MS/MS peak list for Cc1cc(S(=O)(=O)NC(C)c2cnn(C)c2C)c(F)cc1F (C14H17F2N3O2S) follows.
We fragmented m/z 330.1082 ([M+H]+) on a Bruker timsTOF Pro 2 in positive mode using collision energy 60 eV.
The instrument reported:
[[80.050]=11|[81.058]=5|[82.066]=11|[93.046]=8|[95.031]=10|[95.062]=6|[97.077]=20|[101.021]=19|[107.030]=16|[107.061]=8|[108.069]=8|[115.036]=19|[123.093]=100|[124.089]=29|[127.036]=86|[143.032]=23]
CCS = 175.4
